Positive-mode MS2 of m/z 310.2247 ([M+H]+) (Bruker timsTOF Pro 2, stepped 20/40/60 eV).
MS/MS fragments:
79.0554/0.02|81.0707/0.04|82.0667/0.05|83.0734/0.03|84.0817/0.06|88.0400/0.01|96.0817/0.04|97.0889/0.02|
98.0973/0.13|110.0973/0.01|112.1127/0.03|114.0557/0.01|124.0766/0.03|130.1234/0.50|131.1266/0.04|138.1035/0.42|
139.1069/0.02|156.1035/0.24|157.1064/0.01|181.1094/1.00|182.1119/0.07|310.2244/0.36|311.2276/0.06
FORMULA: C15H27N5O2
GROUPS: methoxy; urea; piperidine
SMILES: COC1CCN(C(=O)NCc2n[nH]c(C(C)(C)C)n2)CC1C
